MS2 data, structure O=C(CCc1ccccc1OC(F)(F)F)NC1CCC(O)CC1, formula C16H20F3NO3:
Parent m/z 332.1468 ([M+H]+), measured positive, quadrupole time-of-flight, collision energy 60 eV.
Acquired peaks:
77.039:30;79.055:32;81.070:19;91.055:7;103.055:19;107.050:100;109.046:12;121.066:8;
146.061:12;148.076:9;149.061:6
CCS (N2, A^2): 173.8
